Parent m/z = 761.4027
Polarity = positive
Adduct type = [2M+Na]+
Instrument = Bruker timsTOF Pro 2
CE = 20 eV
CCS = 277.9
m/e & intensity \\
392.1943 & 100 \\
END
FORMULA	C21H27N3O3
